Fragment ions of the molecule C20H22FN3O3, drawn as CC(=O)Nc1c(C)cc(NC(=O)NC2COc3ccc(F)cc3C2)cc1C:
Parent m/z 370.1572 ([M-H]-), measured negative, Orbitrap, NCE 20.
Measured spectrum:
41.9981:51[CNO-] 125.0403:3[C7H6FO-] 166.0667:20 177.1027:100[C10H13N2O-] 203.0821:2[C11H11N2O2-] 220.1085:12[C11H14N3O2-] 327.1510:33[C19H20FN2O2-] 370.1569:36[C20H21FN3O3-]
